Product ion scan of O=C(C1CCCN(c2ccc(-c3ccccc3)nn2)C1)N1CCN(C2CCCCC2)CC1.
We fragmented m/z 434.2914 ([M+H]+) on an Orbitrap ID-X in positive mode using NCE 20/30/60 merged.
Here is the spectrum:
peak 434.2919 423 = C26H36N5O+ | peak 266.1289 999 = C16H16N3O+ | peak 248.1180 27 = C16H14N3+ | peak 238.1337 108 = C15H16N3+ | peak 173.0708 214 = C10H9N2O+ | peak 94.0649 86 = C6H8N+ | peak 67.0540 52 = C5H7+
